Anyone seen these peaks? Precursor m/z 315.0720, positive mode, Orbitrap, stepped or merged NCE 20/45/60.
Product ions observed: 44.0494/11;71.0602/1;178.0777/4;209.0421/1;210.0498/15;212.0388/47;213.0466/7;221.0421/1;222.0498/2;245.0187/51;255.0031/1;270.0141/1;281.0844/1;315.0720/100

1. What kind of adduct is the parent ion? [M+H]+
2. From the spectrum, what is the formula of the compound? C17H15ClN2S
3. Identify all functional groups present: thioether, benzene ring, aryl chloride
4. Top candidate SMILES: c1ccc2c(c1)C(C1=NCCN1)c1cc(Cl)ccc1SC2
